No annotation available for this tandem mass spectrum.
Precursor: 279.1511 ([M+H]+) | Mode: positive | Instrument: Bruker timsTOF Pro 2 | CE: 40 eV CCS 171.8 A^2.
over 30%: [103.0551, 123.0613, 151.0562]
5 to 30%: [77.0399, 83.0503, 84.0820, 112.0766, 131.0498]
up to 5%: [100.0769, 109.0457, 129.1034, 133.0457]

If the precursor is [M+H]+, then M = 279.1511 - 1.0073 = 278.1438 Da.
Only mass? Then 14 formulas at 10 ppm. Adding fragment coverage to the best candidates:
C8H19FN8S +0.3 ppm, 32%
C15H19FN2O2 +2.8 ppm, 100%
C15H22N2OS -5.3 ppm, 37%
C18H18N2O +6.9 ppm, 68%
C8H16F2N8O +8.3 ppm, 78%
Going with C15H19FN2O2 here - most fragments fit it, +2.8 ppm off, RDBE 7.
Here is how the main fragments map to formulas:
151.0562 C9H8FO+, loss of C6H12N2O
123.0613 C8H8F+, loss of C7H12N2O2
112.0766 C6H10NO+, loss of C9H10FNO
100.0769 C5H10NO+, loss of C10H10FNO
84.0820 C5H10N+, loss of C10H10FNO2
83.0503 C5H7O+, loss of C10H13FN2O
Substructures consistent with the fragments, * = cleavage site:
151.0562 *C1CCOc2c(F)cccc21
112.0766 *C(=O)C1CNCC1C
100.0769 *C(=O)C1CNCC1*
84.0820 *C1CNCC1C
Annotation: CC1CNCC1C(=O)NC1CCOc2c(F)cccc21, C15H19FN2O2
